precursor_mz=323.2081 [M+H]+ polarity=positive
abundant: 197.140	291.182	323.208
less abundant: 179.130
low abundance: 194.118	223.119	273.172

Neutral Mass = 322.2005
Formula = C16H26N4O3
Fragments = 291.182 C15H23N4O2+; 273.172 C15H21N4O+; 197.140 C9H17N4O+; 179.130 C9H15N4+
Groups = amide; alcohol; methoxy; piperidine
Smiles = OC1(Cc2nncn2C)CCCN(C(=O)CC2(OC)CCC2)C1
Instrument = Bruker timsTOF Pro 2
Collision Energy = 20 eV
Ccs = 173.2
